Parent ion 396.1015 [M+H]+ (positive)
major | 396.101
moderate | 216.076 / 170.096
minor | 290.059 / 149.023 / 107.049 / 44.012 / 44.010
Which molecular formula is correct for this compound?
C20H17N3O4S
Assign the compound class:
Benzodiazines
Q: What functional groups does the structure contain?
imide; thioether; benzene ring; pyrimidine
Library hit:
Balaglitazone
Predicted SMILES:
Cn1c(COc2ccc(CC3SC(=O)NC3=O)cc2)nc2ccccc2c1=O
Instrument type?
Orbitrap ID-X
Collision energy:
NCE 20
